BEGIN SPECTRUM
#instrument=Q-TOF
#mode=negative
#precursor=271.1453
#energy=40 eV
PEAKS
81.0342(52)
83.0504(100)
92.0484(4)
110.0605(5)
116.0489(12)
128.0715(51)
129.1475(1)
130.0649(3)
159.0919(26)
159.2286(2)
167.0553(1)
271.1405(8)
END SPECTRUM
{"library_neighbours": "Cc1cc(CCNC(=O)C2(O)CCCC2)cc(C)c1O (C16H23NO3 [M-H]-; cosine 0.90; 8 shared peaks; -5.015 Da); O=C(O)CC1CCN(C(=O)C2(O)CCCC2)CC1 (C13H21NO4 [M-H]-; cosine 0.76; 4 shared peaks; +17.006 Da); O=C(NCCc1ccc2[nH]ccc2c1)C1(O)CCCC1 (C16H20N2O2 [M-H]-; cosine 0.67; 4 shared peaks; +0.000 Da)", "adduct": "[M-H]-", "candidate_formulas": "C16H20N2O2 (+0.4 ppm), C11H23F3N2S (-3.0 ppm), C13H21FN2O3 (-3.8 ppm), C9H17FN8O (+6.0 ppm); 14 CHNOPSFCl formulas within 10 ppm", "formula": "C16H20N2O2", "fragments": "159.0919 C10H11N2-; 130.0649 C9H8N-; 128.0715 C6H10NO2-; 116.0489 C8H6N-; 110.0605 C6H8NO-; 92.0484 C6H6N-; 83.0504 C5H7O-; 81.0342 C5H5O-", "smiles": "O=C(NCCc1c[nH]c2ccccc12)C1(O)CCCC1", "name": "1-hydroxy-N-[2-(1H-indol-3-yl)ethyl]cyclopentane-1-carboxamide"}
